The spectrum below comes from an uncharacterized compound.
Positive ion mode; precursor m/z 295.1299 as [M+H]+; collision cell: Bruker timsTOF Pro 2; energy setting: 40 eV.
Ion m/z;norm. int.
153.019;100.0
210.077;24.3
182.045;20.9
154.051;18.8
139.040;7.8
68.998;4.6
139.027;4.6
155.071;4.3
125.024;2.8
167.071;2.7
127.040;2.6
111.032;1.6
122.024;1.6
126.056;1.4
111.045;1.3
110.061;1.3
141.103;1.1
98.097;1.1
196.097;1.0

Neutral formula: C14H18N2O5
Name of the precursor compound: (3S)-3-ethyl-4-(5-methoxy-4-oxo-4H-pyran-2-carbonyl)-1,4-diazepan-2-one
Candidate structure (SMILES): CCC1C(=O)NCCCN1C(=O)c1cc(=O)c(OC)co1
